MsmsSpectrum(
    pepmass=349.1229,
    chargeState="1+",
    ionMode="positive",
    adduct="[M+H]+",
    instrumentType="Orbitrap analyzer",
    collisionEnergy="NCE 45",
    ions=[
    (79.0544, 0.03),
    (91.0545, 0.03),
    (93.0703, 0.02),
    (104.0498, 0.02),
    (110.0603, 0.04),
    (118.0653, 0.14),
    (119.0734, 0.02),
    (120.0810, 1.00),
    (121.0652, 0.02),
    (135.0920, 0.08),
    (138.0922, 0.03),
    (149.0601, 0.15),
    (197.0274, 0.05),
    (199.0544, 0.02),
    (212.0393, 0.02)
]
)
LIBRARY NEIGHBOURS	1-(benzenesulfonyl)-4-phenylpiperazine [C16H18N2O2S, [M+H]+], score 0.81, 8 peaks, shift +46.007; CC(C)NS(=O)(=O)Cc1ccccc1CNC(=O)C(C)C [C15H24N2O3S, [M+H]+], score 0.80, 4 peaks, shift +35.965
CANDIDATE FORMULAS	C12H23F3N2O2S2 (+0.9 ppm), C13H23ClF2O6 (+1.4 ppm), C14H19ClF2N4O2 (-2.4 ppm), C17H20N2O4S (+3.6 ppm), C9H16F4N6O4 (-3.7 ppm); 45 CHNOPSFCl formulas within 5 ppm
FORMULA	C17H20N2O4S
SMILES	CCc1cccnc1CNS(=O)(=O)c1cc(C(=O)O)cc(C)c1C
